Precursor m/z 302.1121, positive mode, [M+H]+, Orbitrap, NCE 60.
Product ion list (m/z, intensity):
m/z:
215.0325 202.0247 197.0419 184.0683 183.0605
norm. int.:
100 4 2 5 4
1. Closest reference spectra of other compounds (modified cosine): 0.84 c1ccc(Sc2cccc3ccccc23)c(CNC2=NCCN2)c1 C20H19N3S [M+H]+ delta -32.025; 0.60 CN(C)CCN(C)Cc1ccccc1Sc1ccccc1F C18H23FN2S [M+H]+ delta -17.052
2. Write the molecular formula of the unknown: C16H16FN3S
3. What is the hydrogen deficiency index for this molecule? 10
4. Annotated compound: N-(4,5-dihydro-1H-imidazol-2-yl)-N-{2-[(4-fluorophenyl)sulfanyl]benzyl}amine
5. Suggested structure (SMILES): Fc1ccc(Sc2ccccc2CNC2=NCCN2)cc1
